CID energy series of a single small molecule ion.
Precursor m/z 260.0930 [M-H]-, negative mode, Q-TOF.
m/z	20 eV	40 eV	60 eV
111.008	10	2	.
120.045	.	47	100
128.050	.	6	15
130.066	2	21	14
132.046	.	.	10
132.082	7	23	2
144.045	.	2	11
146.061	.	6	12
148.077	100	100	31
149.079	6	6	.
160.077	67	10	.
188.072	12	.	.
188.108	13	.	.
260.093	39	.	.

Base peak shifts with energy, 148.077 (C9H10NO-) first, then 120.045 (C7H6NO-) at the top of the ramp.
Formula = C14H15NO4
Smiles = C1CCN(C(=O)C2CC2C(=O)O)c2c(O)cccc21
